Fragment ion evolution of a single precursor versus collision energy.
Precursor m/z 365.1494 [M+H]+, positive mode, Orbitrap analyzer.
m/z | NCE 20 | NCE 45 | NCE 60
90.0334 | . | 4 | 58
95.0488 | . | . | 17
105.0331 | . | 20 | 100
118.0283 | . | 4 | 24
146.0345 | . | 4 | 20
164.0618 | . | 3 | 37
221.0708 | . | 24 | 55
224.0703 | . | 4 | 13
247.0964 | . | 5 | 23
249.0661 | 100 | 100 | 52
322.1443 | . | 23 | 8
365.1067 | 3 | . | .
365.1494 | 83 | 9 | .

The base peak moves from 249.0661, C15H9N2O2+, at the lowest energy to 105.0331, C7H5O+, at the highest.
fragments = 249.0661 C15H9N2O2+, 221.0708 C14H9N2O+, 105.0331 C7H5O+, 95.0488 C6H7O+
formula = C21H20N2O4
smiles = CC(C)(C)C(=O)COC(=O)c1cccc(-c2nnc(-c3ccccc3)o2)c1
